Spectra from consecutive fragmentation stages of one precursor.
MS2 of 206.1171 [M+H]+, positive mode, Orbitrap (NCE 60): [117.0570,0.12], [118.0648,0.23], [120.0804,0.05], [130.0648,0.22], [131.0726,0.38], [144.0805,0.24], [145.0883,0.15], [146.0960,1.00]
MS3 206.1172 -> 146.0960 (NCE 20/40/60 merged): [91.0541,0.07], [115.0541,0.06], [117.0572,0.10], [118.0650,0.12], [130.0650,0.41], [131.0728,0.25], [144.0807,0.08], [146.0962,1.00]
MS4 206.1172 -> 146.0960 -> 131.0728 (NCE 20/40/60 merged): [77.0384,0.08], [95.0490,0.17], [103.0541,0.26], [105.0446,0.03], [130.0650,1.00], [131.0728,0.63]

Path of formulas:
C12H16NO2+ -(C2H4O2)-> C10H12N+ -(CH3)-> C9H9N+
Q: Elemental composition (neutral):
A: C12H15NO2
Q: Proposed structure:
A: CN(C)c1ccc(C2(C(=O)O)CC2)cc1
